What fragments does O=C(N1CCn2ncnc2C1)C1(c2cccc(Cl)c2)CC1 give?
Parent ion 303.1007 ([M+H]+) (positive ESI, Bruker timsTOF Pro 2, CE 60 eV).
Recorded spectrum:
89.0389(7)
96.0565(3)
102.0468(2)
115.0553(100)
116.0627(90)
123.0680(2)
125.0162(20)
128.0624(3)
149.0163(6)
151.0319(6)
Collision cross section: 166.1
